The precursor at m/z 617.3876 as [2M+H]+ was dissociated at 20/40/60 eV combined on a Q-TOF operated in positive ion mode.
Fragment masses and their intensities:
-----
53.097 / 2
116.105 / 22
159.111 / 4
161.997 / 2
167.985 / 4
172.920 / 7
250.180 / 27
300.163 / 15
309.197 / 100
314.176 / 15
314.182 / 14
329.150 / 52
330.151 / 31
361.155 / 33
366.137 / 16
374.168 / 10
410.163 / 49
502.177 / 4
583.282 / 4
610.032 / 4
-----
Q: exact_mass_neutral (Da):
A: 308.1900
Q: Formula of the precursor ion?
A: C34H51F2N4O4+
Q: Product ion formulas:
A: 309.197 C17H26FN2O2+, 116.105 C6H14NO+
Q: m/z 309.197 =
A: C17H26FN2O2+
Q: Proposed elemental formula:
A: C17H25FN2O2
Q: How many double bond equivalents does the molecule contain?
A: 6
Q: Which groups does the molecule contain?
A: urea, benzene ring, aryl fluoride
Q: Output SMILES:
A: CC1CC(NC(=O)NCC(C)(C)c2cccc(F)c2)CCO1
